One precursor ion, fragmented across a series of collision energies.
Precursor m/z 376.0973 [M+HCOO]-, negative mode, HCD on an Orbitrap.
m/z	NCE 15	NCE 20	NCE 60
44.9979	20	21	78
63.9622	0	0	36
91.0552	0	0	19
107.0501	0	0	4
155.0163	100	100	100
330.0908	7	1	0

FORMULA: C16H17N3O3S
NAME: 1-[(4-methylphenyl)sulfonyl]-1,2,3,4-tetrahydro-2-quinoxalinecarboxamide
SMILES: c1(S(=O)(=O)N2c3ccccc3NCC2C(N)=O)ccc(C)cc1
